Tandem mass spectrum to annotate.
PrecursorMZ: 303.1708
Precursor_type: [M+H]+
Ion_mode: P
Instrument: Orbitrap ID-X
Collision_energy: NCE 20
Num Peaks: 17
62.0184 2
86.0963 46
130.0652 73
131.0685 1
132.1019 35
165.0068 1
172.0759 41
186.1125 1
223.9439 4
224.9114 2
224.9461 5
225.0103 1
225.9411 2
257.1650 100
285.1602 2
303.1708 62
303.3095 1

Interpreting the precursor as [M+H]+ gives M = 303.1708 - 1.0073, i.e. 302.1635 Da.
There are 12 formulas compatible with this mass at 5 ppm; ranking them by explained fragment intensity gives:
C17H22N2O3 +1.6 ppm, 95%
C8H24FN6O3P +1.2 ppm, 94%
C9H24ClFN6O2 +0.6 ppm, 71%
C14H23FN2O4 -2.2 ppm, 26%
Candidate C17H22N2O3 preferred (+1.6 ppm, RDBE 8); candidates such as C8H24FN6O3P achieve the same coverage only with more heteroatom kinds.
Fragment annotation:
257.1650 C16H21N2O+, loss of formic acid (or H2O + CO) (CH2O2)
172.0759 C11H10NO+, loss of C6H13NO2
132.1019 C6H14NO2+, loss of C11H9NO
130.0652 C9H8N+, loss of C8H15NO3
86.0963 C5H12N+, loss of C12H11NO3; leucine/isoleucine immonium
Bond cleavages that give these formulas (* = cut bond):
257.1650 *C(CC(C)C)NC(=O)CCn1ccc2ccccc21
172.0759 *C(=O)CCn1ccc2ccccc21
132.1019 *NC(CC(C)C)C(=O)O
130.0652 *Cn1ccc2ccccc21
It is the C17H22N2O3 compound drawn as CC(C)CC(NC(=O)CCn1ccc2ccccc21)C(=O)O.
